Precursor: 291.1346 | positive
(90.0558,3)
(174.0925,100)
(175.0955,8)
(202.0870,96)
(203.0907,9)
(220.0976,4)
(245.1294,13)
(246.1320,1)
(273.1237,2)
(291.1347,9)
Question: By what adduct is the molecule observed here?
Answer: [M+H]+
Question: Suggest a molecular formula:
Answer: C15H18N2O4
Question: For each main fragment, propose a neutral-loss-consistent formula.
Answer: 245.1294 C14H17N2O2+, 202.0870 C12H12NO2+, 174.0925 C11H12NO+
Question: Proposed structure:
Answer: O=C1CCCN1c1ccc(CC(=O)NC(C)C(=O)O)cc1
Question: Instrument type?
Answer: Bruker timsTOF Pro 2
Question: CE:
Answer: 20 eV
Question: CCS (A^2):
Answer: 162.8
